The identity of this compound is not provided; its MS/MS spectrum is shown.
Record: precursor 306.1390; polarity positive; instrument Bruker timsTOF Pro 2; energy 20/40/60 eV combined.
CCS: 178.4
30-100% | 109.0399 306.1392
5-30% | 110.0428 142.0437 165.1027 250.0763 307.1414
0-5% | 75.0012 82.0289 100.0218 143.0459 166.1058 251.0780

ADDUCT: [M+H]+
NEUTRAL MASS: 305.1310
PRECURSOR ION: C14H20N5OS+
NEUTRAL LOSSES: C4H8 (butene) to 250.0763
FORMULA: C14H19N5OS
RDBE: 8
GROUPS: amide; pyrazole
SMILES: Cc1c(C(=O)Nc2nnc(C3CC3)s2)cnn1C(C)(C)C
NAME: 1-tert-butyl-N-(5-cyclopropyl-1,3,4-thiadiazol-2-yl)-5-methyl-1H-pyrazole-4-carboxamide
